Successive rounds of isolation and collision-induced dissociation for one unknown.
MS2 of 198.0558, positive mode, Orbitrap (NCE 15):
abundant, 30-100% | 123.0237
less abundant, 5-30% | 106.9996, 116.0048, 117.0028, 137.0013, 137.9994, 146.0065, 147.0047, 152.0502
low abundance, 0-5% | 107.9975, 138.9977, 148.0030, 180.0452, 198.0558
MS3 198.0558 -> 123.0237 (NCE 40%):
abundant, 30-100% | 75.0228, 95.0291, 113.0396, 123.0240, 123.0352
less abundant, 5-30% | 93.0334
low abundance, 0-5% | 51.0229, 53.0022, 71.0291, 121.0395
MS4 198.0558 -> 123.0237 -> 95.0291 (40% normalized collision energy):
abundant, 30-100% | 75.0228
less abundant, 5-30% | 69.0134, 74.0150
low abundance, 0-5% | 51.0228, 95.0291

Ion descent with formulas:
C9H9FNO3+ -(C2H5NO2)-> C7H4FO+ -(CO)-> C6H4F+
- Which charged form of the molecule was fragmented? [M+H]+
- Give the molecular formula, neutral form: C9H8FNO3
- SMILES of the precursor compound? c1ccc(F)c(C(=O)NCC(=O)O)c1
